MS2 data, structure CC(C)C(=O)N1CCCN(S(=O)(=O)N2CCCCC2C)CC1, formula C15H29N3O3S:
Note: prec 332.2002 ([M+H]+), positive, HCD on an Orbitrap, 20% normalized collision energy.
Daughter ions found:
Major (above 30% of base peak): 100.112,163.054,262.158,332.200
Moderate (5-30%): 233.096
Minor (below 5%): 43.054,71.049,170.154
